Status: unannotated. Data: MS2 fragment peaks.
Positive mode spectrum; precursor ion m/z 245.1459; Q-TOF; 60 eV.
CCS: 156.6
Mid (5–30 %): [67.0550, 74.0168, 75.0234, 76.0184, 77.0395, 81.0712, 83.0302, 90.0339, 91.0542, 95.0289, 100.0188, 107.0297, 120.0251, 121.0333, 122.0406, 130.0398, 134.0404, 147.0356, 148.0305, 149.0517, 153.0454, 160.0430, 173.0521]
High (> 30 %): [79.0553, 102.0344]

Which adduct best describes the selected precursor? [M+H-H2O]+
From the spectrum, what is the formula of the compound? C15H19FN2O
Groups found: alcohol; aniline nitrogen; nitrile; benzene ring; aryl fluoride
Annotation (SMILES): CC(C)C(O)C1(CNc2ccc(C#N)cc2F)CC1
